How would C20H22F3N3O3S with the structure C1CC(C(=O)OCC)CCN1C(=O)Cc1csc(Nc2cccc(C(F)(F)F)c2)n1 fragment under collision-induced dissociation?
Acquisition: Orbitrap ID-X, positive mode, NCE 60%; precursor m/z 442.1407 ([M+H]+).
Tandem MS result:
56.049 6
67.054 4
70.995 3
82.065 4
84.080 43
94.065 3
110.060 3
112.075 58
128.070 9
130.086 6
158.117 28
188.040 3
213.063 3
230.024 3
257.035 100
285.031 4
